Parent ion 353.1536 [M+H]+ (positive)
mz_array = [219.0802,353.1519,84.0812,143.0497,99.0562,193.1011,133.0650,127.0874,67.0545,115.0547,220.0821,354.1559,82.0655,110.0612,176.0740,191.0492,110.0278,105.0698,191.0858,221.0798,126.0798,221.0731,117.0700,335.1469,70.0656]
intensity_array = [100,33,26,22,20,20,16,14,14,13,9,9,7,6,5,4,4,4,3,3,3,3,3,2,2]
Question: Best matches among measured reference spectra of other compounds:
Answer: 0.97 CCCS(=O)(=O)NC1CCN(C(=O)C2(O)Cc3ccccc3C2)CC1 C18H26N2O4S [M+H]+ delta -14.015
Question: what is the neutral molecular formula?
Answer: C17H24N2O4S
Question: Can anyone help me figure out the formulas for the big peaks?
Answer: 143.0497 C10H7O+; 133.0650 C9H9O+; 84.0812 C5H10N+
Question: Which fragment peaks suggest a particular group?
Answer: 84.0812 = tetrahydropyridinium (piperidine type)
Question: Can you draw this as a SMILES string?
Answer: CCS(=O)(=O)NC1CCN(C(=O)C2(O)Cc3ccccc3C2)CC1
Question: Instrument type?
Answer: Bruker timsTOF Pro 2
Question: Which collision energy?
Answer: 20/40/60 eV combined
Question: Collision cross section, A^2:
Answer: 184.2
